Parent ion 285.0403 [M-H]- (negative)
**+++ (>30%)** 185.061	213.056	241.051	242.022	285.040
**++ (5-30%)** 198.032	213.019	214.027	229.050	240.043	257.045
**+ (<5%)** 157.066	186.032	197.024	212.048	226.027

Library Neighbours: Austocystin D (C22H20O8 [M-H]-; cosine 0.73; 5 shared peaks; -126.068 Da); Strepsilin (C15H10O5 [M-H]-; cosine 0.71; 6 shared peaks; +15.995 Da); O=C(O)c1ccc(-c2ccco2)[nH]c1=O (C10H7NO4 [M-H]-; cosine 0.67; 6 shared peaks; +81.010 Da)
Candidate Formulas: C15H10O6 (-0.6 ppm), C8H13ClF2N4OS (+3.2 ppm), C16H11FO2S (+4.2 ppm); 30 CHNOPSFCl formulas within 5 ppm
Formula: C15H10O6
Fragments: 257.045 C14H9O5-, 242.022 C13H6O5-, 241.051 C14H9O4-, 213.056 C13H9O3-, 198.032 C12H6O3-
Class: Benzenoids / Anthracenes
Np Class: Polyketides > Polycyclic aromatic polyketides
Name: 3-hydroxymorindone
Smiles: Cc1c(O)cc2c(c1O)C(=O)c1ccc(O)c(O)c1C2=O
Main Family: Rubiaceae
Instrument: Orbitrap ID-X, MSn scans merged into one pseudo-MS2
Collision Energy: NCE 20/40/60 merged
